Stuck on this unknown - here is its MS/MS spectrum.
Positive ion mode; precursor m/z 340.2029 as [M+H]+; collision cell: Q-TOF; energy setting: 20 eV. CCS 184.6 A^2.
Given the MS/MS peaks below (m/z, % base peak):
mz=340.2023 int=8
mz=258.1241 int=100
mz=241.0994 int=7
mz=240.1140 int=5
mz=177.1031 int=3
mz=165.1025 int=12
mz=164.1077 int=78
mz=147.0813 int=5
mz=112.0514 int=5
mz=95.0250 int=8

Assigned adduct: [M+H]+. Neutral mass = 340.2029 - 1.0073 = 339.1956 Da.
The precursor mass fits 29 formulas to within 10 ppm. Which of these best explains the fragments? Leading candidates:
C14H31Cl2N5 -0.1 ppm, 96%
C18H30NO3P -2.1 ppm, 95%
C20H25N3O2 +2.8 ppm, 100%
C15H26ClN7 +5.3 ppm, 98%
C13H22FN9O +7.3 ppm, 97%
The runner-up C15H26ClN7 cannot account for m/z 112.0514, which C20H25N3O2 explains as C4H6N3O+.
C20H25N3O2 accounts for the largest share of fragment intensity and is selected (+2.8 ppm, RDBE 10).
Assign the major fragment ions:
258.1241 C14H16N3O2+, loss of C6H10
240.1140 C14H14N3O+, loss of C6H12O
165.1025 C9H13N2O+, loss of C11H13NO
164.1077 C10H14NO+, loss of C10H12N2O
147.0813 C10H11O+, loss of C10H15N3O
112.0514 C4H6N3O+, loss of C16H20O
95.0250 C4H3N2O+, loss of C16H23NO
In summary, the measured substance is COc1cccc(C2(NC(=O)c3ccn(C4CCCCC4)n3)CC2)c1, of composition C20H25N3O2.
